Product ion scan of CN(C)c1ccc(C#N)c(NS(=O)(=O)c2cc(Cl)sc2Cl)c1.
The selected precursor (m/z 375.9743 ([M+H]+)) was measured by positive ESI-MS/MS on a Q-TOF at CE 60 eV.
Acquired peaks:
(119.0607 m/z, 100), (161.0955 m/z, 13), (146.0717 m/z, 12), (92.0495 m/z, 5), (118.0526 m/z, 4), (160.0877 m/z, 4), (133.0757 m/z, 3), (90.0334 m/z, 3)
CCS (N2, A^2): 183.6
